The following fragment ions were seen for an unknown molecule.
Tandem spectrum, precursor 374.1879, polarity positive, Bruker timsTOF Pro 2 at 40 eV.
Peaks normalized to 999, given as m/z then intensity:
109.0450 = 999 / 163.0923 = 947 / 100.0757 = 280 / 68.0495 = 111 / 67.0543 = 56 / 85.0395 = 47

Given [M+H]+, one obtains M = 374.1879 - 1.0073 = 373.1806 Da.
Formula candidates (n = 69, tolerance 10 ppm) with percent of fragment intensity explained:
C13H24FN9OS -0.6 ppm, 100%
C20H24FN3O3 +1.2 ppm, 100%
C17H25F2N3O4 -1.8 ppm, 100%
C13H21F2N9O2 +5.3 ppm, 100%
C18H21F2N7 -5.4 ppm, 100%
Tied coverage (C20H24FN3O3 / C18H21F2N7). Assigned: C20H24FN3O3 | +1.2 ppm | RDBE 10
Candidate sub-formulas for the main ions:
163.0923 C11H12F+, loss of C9H13N3O3
109.0450 C7H6F+, loss of C13H19N3O3; fluorobenzyl
100.0757 C5H10NO+, loss of C15H15FN2O2
85.0395 C3H5N2O+, loss of C17H20FNO2
68.0495 C4H6N+, loss of C16H19FN2O3
67.0543 C5H7+, loss of C15H18FN3O3
So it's COC1CC(c2nnc(C)o2)N(C(=O)C2(c3cccc(F)c3)CCCC2)C1, which fits C20H24FN3O3.
